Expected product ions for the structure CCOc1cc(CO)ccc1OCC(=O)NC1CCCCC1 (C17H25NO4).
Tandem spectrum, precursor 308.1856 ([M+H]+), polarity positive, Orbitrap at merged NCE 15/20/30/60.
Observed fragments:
55.0540/0.16 (C4H7+)
58.0285/0.06 (C2H4NO+)
60.0442/0.11 (C2H6NO+)
83.0852/0.06 (C6H11+)
95.0488/0.13 (C6H7O+)
107.0488/0.07 (C7H7O+)
122.0359/0.08 (C7H6O2+)
123.0438/0.20 (C7H7O2+)
135.0438/0.08 (C8H7O2+)
137.0595/0.18 (C8H9O2+)
140.1067/0.11 (C8H14NO+)
151.0752/0.12 (C9H11O2+)
152.0467/0.05 (C8H8O3+)
181.0857/0.26 (C10H13O3+)
196.0967/0.07 (C10H14NO3+)
208.0967/0.26 (C11H14NO3+)
226.1073/0.13 (C11H16NO4+)
278.1752/0.05 (C16H24NO3+)
290.1750/0.33 (C17H24NO3+)
308.1852/1.00 (C17H26NO4+)
